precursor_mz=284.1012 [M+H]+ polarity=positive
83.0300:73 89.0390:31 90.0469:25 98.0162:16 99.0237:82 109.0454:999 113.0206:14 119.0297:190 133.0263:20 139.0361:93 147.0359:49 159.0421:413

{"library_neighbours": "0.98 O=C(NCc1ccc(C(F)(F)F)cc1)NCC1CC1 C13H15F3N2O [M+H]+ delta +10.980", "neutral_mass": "283.0932", "formula": "C13H12F3N3O", "smiles": "FC(F)(F)c1cccc(CNc2nc(C3CC3)no2)c1", "instrument": "Bruker timsTOF Pro 2", "collision_energy": "60 eV", "ccs": "160.2"}
